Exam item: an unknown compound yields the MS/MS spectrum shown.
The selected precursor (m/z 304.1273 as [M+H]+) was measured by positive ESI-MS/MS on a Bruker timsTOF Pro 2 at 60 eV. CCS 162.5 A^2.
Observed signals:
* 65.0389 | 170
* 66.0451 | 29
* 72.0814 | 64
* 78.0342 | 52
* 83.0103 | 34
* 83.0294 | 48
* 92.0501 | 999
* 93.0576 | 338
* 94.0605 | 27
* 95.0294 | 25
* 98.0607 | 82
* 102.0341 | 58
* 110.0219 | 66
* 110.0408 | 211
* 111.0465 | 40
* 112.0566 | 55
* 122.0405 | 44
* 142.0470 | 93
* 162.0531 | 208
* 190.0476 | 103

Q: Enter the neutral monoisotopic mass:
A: 303.1195
Q: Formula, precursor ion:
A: C13H17F3N3O2+
Q: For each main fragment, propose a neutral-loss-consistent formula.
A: 190.0476 C8H7F3NO+; 162.0531 C7H7F3N+; 102.0341 C7H4N+; 98.0607 C5H8NO+; 93.0576 C6H7N+; 83.0103 C2H2F3+; 78.0342 C5H4N+; 72.0814 C4H10N+
Q: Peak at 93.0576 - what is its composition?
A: C6H7N+
Q: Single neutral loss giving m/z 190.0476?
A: C5H10N2O
Q: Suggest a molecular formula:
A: C13H16F3N3O2
Q: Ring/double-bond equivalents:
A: 6
Q: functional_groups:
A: urea; pyridine; pyrrolidine; trifluoromethyl
Q: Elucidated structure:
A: O=C(NCc1cccnc1OCC(F)(F)F)N1CCCC1
